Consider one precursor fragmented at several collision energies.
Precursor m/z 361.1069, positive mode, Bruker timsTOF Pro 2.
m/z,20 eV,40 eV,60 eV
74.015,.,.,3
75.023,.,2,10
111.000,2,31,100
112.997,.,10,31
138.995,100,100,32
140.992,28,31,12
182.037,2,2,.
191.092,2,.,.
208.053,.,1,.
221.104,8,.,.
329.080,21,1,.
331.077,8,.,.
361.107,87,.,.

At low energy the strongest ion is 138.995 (C7H4ClO+), but at high energy 111.000 (C6H4Cl+) outgrows it.
Adduct: [M+H]+
Formula: C17H17ClN4O3
Smiles: COC(=O)c1cnc(N2CCN(C(=O)c3cccc(Cl)c3)CC2)nc1
